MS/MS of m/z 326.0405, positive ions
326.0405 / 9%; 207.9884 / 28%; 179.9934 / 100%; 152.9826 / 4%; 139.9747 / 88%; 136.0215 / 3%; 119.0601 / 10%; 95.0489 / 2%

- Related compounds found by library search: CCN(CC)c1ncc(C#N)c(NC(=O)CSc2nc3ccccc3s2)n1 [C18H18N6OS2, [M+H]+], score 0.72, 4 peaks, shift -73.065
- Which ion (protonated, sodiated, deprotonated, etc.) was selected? [M+H]+
- Formulas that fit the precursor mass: C7H17ClFN3O4S2 (-0.2 ppm), C15H7N3O6 (-0.8 ppm), C9H12ClF4NO5 (-2.4 ppm), C6H15ClF2N5O2PS (-2.6 ppm), C16H11N3OS2 (-3.5 ppm); 44 CHNOPSFCl formulas within 5 ppm
- What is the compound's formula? C16H11N3OS2
- Top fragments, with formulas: 179.9934 C8H6NS2+; 119.0601 C7H7N2+
- SMILES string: C(c1nc(-c2ccccc2)no1)c1nc(-c2cccs2)cs1
- Instrument: Orbitrap ID-X
- Collision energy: NCE 20/30/60 merged
